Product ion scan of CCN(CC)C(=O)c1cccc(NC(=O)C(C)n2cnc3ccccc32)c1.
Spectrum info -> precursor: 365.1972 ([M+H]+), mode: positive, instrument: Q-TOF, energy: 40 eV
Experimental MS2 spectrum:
```text
(118.0655,8)
(119.0607,59)
(120.0446,16)
(145.0771,4)
(146.0603,43)
(174.0554,34)
(193.0772,4)
(219.0915,3)
(219.1496,26)
(221.0955,7)
(236.1182,10)
(246.1029,6)
(249.0893,11)
(264.1130,15)
(292.1082,100)
```
